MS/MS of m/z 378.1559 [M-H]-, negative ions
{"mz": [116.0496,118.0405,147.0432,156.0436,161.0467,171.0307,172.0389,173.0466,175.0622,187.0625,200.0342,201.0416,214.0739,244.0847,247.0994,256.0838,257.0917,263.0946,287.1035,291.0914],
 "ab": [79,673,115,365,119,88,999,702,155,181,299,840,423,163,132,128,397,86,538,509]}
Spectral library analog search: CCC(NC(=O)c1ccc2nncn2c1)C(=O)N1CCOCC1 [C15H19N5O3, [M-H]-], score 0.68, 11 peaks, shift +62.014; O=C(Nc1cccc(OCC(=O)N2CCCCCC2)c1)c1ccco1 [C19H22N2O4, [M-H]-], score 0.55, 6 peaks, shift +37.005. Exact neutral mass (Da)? 379.1644. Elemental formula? C20H21N5O3. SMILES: O=C(NC(Cc1ccccc1)C(=O)N1CCOCC1)c1ccc2nncn2c1. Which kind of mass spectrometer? Bruker timsTOF Pro 2. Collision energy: 40 eV. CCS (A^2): 195.4.
